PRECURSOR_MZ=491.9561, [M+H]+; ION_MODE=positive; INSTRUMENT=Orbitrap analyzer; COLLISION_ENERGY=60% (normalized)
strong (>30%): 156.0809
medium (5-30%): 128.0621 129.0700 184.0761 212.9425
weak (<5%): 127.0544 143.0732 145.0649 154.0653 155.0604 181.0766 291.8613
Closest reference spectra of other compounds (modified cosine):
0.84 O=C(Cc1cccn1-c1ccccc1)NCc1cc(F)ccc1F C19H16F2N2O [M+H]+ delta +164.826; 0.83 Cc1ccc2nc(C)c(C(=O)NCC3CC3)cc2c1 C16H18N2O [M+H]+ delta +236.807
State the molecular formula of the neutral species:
C19H15Br2N3O3
State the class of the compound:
Benzenoids > Naphthalenes
Best-matching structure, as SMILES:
Oc1c(Br)cc(C=NNC(=O)CNc2ccc3ccccc3c2)c(O)c1Br
